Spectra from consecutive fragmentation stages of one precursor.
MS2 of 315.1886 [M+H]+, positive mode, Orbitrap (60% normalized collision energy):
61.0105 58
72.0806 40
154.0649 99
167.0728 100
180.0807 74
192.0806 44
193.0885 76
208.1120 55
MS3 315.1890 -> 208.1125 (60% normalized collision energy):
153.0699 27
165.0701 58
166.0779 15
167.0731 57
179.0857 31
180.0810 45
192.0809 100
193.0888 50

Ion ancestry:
C19H27N2S+ -(C4H13NS)-> C15H14N+
FORMULA: C19H26N2S
CLASS: Indoloquinolines
SMILES: CCCN1CC(CSC)CC2c3cccc4[nH]cc(c34)CC21
NAME: pergolide
